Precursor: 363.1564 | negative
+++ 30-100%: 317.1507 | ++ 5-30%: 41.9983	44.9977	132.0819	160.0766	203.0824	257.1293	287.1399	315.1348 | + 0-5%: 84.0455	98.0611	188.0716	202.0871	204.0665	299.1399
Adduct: [M+HCOO]-
Formula: C17H22N2O4
Neutral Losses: CH2O2 (formic acid from the adduct) to 317.1507
Groups: amide, lactam, alcohol, benzene ring
Smiles: O=C(NC1(CO)CCOCC1)c1cccc(N2CCCC2=O)c1
Instrument: Orbitrap ID-X, MSn scans merged into one pseudo-MS2
Collision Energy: stepped or merged NCE 15/20/40/60
